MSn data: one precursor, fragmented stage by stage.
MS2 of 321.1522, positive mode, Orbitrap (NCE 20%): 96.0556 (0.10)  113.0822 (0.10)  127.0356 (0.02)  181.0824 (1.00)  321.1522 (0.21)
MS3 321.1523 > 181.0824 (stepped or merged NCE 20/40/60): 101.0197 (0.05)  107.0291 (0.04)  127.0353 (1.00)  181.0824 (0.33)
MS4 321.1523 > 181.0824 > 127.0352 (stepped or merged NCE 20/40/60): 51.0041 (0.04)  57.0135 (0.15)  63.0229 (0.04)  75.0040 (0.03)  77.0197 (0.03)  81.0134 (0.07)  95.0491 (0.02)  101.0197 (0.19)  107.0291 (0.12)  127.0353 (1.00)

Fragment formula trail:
C16H19F2N4O+ -(C5H8N4O)-> C11H11F2+ -(C4H6)-> C7H5F2+
Adduct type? [M+H]+. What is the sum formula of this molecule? C16H18F2N4O. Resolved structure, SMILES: CC(NC(=O)C1(c2ccc(F)cc2F)CCCC1)c1ncn[nH]1.
